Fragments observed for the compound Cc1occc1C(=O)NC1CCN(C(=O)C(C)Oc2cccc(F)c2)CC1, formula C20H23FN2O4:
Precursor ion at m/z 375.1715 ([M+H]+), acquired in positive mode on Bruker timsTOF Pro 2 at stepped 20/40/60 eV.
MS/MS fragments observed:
m/z 109.0291; height 100 | m/z 375.1727; height 19; id C20H24FN2O4+ | m/z 139.0559; height 6; id C8H8FO+ | m/z 82.0659; height 4; id C5H8N+ | m/z 249.1407; height 3; id C14H18FN2O+ | m/z 95.0298; height 2; id C6H4F+ | m/z 250.1282; height 2
